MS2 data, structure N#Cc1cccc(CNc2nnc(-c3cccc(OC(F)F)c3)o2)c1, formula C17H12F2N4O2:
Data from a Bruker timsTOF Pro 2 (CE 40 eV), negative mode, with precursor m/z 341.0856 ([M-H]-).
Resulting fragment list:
x: 102.034, y: 395 | x: 107.029, y: 83 | x: 107.032, y: 31 | x: 118.030, y: 119 | x: 127.029, y: 72 | x: 156.057, y: 999 | x: 183.036, y: 69 | x: 183.040, y: 38 | x: 225.036, y: 697
